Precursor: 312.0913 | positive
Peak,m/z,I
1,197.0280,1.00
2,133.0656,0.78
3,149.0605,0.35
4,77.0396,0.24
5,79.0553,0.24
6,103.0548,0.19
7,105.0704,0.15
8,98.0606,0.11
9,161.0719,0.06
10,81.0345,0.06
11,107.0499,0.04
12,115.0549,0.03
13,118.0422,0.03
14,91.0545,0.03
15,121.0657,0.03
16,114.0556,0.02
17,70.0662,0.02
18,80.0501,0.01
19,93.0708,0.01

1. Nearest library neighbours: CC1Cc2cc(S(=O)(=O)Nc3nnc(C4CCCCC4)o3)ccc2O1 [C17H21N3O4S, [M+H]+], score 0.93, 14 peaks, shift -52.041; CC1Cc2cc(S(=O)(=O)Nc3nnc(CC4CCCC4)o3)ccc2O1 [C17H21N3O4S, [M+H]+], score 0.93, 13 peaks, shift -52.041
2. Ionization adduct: [M+H]+
3. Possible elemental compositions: C11H18FNO6S (+0.4 ppm), C14H17NO5S (+4.1 ppm), C11H15F2NO7 (+7.6 ppm); 52 CHNOPSFCl formulas within 10 ppm
4. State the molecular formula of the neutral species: C14H17NO5S
5. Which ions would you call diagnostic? 91.0545 = benzyl/tropylium; 77.0396 = phenyl
6. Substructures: carboxylic acid, sulfonamide, benzene ring
7. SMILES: CC1Cc2cc(S(=O)(=O)NC3CC(C(=O)O)C3)ccc2O1
8. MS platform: Bruker timsTOF Pro 2
9. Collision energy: stepped 20/40/60 eV
10. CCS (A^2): 247.7
